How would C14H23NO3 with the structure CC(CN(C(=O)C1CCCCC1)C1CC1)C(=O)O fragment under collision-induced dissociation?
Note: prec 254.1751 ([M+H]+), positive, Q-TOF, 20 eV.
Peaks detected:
70.065 4
83.086 40
111.081 6
126.093 29
144.103 100
236.165 13
254.175 4
